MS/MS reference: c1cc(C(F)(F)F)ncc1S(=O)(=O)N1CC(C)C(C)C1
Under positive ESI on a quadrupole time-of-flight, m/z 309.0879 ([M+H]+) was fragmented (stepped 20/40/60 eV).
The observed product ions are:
over 30%:
98.097 [C6H12N+] 309.089 [C12H16F3N2O2S+] 128.031 [C6H4F2N+]
5 to 30%:
147.030 212.000 [C6H5F3NO2S+] 127.023 101.020 164.033 136.037 116.031 144.026 163.025 75.004
up to 5%:
100.012 135.030 81.070 [C6H9+]
Ion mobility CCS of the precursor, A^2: 166.1
